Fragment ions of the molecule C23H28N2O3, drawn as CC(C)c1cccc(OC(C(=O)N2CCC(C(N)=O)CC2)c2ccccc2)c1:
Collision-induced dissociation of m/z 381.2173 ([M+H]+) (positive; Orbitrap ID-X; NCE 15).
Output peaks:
**Abundant (30-100%)** 217.134
**Less abundant (5-30%)** 127.086 / 129.102 / 245.129
**Low abundance (0-5%)** 381.217
